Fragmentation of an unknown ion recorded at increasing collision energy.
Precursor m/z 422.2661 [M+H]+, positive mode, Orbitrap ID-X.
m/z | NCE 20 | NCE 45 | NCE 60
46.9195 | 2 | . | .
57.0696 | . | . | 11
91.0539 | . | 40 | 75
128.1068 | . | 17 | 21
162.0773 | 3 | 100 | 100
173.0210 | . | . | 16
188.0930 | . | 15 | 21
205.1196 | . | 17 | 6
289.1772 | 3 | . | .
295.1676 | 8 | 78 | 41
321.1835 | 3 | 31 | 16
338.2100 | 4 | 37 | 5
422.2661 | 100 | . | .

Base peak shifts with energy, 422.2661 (C23H32N7O+) first, then 162.0773 (C7H8N5+) at the top of the ramp.
1. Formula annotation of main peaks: 338.2100 C18H24N7+; 321.1835 C18H21N6+; 295.1676 C16H19N6+; 205.1196 C9H13N6+; 188.0930 C9H10N5+; 162.0773 C7H8N5+; 128.1068 C7H14NO+; 91.0539 C7H7+
2. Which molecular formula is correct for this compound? C23H31N7O
3. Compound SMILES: CC(C)CC(=O)NCCn1ncc2c(N3CCN(Cc4ccccc4)CC3)ncnc21
